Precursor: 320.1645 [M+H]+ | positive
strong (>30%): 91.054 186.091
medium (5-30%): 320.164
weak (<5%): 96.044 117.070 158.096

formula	C21H21NO2
smiles	COc1cccc(C2CC3C(=O)C=CC2N3Cc2ccccc2)c1
name	8-benzyl-6-(3-methoxyphenyl)-8-azabicyclo[3.2.1]oct-3-en-2-one
instrument	Orbitrap ID-X
collision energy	NCE 30
